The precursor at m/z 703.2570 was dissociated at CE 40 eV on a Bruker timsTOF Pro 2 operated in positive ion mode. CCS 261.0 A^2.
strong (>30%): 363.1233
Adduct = [2M+Na]+
Formula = C18H17FN4O2
Fragments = 363.1233 C18H17FN4NaO2+
